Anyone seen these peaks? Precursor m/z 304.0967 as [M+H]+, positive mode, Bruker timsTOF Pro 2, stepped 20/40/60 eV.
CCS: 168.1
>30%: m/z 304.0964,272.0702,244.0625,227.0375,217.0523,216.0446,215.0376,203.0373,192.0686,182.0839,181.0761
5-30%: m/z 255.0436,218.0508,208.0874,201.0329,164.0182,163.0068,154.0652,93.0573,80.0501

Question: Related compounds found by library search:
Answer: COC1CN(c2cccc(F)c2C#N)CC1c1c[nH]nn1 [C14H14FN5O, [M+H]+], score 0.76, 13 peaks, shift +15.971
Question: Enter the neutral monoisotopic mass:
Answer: 303.0887
Question: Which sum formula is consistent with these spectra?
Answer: C14H14ClN5O
Question: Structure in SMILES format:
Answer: COC1CN(c2cc(Cl)ccc2C#N)CC1c1c[nH]nn1
